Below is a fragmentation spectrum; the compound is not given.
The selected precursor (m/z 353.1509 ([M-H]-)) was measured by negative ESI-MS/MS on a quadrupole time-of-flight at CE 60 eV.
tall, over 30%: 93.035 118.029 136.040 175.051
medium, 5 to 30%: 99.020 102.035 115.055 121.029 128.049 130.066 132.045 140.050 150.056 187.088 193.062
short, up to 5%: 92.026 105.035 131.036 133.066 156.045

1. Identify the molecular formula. C20H22N2O4
2. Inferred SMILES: C(=O)(CNC(=O)c1ccccc1OCC)NC1c2ccccc2CC1O
